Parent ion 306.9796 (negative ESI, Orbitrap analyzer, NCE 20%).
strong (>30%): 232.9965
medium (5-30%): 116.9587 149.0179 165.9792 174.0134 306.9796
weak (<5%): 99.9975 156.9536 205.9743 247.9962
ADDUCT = [M-H]-
FORMULA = C11H8N4OS3
SMILES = c1nnc(NC(=O)CSc2nc3ccccc3s2)s1
